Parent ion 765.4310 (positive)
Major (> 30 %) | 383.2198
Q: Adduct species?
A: [2M+H]+
Q: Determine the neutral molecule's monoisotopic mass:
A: 382.2117
Q: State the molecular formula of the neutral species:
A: C20H26N6O2
Q: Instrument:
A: Bruker timsTOF Pro 2
Q: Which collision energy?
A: 20 eV
Q: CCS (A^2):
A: 271.1
